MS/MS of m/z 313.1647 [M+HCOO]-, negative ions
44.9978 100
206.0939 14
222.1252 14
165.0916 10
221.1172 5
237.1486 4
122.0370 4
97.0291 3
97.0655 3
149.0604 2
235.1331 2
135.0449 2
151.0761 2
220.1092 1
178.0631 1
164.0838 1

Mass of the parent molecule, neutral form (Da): 268.1675
Best-fit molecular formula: C15H24O4
Label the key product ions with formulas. 222.1252 C13H18O3-, 206.0939 C12H14O3-, 165.0916 C10H13O2-
What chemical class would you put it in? Organic oxygen compounds > Organooxygen compounds > Carbonyl compounds
To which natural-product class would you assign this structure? Terpenoids; Sesquiterpenoids
SMILES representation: CC1=CC(=O)C2C(C)(C)C(O)CCC2(C)C1(O)CO
Compound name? Ustusol a
The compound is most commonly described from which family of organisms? Trichocomaceae
Instrument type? Orbitrap ID-X
Collision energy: NCE 60
